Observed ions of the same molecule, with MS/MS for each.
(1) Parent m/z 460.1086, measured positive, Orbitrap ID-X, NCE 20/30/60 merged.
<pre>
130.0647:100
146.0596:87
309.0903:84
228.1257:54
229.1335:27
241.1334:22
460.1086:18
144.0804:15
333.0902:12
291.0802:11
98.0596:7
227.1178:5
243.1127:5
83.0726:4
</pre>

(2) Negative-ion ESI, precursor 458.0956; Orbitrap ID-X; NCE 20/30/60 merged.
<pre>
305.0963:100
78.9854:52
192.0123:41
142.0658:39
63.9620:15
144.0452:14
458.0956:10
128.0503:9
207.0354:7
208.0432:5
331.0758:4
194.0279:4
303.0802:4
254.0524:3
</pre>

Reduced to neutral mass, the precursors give 459.1013 from 460.1086 as [M+H]+; 459.1029 from 458.0956 as [M-H]-.
formula: C22H22ClN3O4S
fragments: from the [M+H]+ precursor, 333.0902 C16H17N2O4S+, 229.1335 C14H17N2O+, 227.1178 C14H15N2O+, 130.0647 C9H8N+, 98.0596 C5H8NO+
smiles: c1(S(=O)(=O)CC(=O)Nc2cccc(Cl)c2)cn(CC(=O)N2CCCC2)c2ccccc12
